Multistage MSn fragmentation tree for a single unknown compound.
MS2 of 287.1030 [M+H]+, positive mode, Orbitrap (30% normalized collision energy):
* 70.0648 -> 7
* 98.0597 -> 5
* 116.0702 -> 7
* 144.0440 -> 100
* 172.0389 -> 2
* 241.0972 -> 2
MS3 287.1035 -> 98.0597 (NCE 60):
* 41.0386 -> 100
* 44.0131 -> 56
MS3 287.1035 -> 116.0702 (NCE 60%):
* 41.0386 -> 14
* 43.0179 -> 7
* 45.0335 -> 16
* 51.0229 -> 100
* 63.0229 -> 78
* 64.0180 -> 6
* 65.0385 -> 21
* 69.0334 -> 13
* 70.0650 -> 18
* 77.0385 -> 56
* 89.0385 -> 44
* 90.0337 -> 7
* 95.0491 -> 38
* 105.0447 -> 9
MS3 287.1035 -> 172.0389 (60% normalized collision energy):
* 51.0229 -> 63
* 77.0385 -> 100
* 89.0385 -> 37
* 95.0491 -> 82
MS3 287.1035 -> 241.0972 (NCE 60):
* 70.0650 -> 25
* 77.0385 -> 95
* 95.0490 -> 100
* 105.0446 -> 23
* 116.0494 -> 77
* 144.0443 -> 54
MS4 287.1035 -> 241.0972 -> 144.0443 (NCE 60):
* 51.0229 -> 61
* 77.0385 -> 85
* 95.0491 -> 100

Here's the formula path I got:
C15H15N2O4+ -(C10H7NO3)-> C5H8NO+
C15H15N2O4+ -(C10H5NO2)-> C5H10NO2+
C15H15N2O4+ -(C5H9NO2)-> C10H6NO2+
C15H15N2O4+ -(CH2O2)-> C14H13N2O2+ -(C5H7NO)-> C9H6NO+
{"formula": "C15H14N2O4", "smiles": "O=C(O)C1CCN(C(=O)c2cc(-c3ccccc3)no2)C1"}
